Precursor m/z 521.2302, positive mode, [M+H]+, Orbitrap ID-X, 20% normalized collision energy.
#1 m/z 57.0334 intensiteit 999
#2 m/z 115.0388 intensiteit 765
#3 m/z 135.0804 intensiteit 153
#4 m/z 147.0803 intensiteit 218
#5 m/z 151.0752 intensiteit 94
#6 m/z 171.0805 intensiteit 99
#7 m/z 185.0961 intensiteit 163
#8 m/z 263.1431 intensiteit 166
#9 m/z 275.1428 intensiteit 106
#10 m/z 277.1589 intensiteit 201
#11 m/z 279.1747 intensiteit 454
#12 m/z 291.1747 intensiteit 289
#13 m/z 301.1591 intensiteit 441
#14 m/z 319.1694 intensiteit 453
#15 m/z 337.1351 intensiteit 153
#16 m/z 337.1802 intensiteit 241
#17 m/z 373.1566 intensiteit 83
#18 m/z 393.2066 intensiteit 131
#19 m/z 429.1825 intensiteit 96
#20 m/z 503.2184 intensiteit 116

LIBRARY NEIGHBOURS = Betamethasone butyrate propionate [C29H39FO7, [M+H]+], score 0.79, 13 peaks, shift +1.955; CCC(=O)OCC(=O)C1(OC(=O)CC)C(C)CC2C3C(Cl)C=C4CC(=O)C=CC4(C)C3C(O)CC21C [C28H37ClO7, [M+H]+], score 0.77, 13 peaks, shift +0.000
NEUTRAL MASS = 520.2228
FORMULA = C28H37ClO7
PRECURSOR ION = C28H38ClO7+
SMILES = CCC(=O)OCC(=O)C1(OC(=O)CC)C(C)CC2C3CCC4=CC(=O)C=CC4(C)C3(Cl)C(O)CC21C
NAME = Beclomethasone dipropionate
